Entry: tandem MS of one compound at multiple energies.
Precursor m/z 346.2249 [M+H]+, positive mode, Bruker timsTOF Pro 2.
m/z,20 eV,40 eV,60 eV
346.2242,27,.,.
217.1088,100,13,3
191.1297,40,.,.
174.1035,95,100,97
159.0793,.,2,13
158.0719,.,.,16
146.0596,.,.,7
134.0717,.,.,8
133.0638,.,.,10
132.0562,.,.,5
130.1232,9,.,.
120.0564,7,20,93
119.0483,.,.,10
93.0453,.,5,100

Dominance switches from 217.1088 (C11H13N4O+) to 93.0453 (C5H5N2+) across the collision energy range.
- Fragment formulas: 217.1088 C11H13N4O+, 191.1297 C10H15N4+, 174.1035 C10H12N3+, 158.0719 C9H8N3+, 120.0564 C6H6N3+, 93.0453 C5H5N2+
- Formula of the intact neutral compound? C18H27N5O2
- Give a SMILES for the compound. COCC1(CNC(=O)NC(c2nnc3ccccn23)C(C)C)CCC1
